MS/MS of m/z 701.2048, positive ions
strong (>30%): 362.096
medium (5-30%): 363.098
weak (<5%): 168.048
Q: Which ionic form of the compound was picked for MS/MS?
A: [2M+Na]+
Q: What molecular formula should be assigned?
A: C15H21N3O2S2
Q: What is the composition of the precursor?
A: C30H42N6NaO4S4+
Q: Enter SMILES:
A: Cc1sc2nc(CSCC(=O)NC(C)(C)C)[nH]c(=O)c2c1C
Q: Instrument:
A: Bruker timsTOF Pro 2
Q: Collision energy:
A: 20/40/60 eV combined
Q: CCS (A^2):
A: 250.9
